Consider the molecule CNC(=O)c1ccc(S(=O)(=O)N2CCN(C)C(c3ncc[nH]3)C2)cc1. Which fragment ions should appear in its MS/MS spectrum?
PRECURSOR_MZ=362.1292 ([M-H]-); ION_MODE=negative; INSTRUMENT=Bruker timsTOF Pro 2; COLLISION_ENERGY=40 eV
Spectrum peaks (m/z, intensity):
Product m/z	INTENSITY
122.073	0.975
134.062	0.865
141.000	0.248
149.072	0.181
150.055	1.000
156.013	0.262
198.022	0.617
213.035	0.607
CCS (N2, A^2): 174.8
